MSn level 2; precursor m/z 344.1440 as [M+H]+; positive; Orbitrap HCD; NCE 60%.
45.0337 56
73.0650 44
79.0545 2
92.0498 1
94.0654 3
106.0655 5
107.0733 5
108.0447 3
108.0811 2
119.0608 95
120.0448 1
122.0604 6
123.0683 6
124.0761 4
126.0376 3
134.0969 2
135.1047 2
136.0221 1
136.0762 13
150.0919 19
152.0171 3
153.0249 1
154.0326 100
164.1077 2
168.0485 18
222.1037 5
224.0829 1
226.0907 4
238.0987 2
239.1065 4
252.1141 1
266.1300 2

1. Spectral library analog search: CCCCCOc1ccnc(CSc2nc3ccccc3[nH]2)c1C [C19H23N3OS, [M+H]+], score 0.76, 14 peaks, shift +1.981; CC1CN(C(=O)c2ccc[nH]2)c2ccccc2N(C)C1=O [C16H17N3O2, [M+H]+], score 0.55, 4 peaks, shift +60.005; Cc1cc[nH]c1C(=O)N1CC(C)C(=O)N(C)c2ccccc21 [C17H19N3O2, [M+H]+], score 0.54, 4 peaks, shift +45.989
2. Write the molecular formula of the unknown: C18H21N3O2S
3. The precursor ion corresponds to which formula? C18H22N3O2S+
4. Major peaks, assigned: 154.0326 C7H8NOS+, 119.0608 C7H7N2+, 45.0337 C2H5O+
5. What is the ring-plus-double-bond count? 10
6. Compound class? Benzimidazoles
7. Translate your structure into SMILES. COCCCOc1ccnc(CSc2nc3ccccc3[nH]2)c1C
